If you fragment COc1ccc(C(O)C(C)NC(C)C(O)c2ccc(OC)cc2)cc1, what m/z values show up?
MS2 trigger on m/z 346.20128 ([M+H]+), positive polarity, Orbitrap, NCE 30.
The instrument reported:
mass/charge = 121.06484,147.08058,149.09624,161.09623,164.10720,174.09155,188.10719,310.18047
norm. int. = 33,12,30,20,39,9,21,100
assignment = C8H9O+,C10H11O+,C10H13O+,C11H13O+,C10H14NO+,C11H12NO+,C12H14NO+,C20H24NO2+
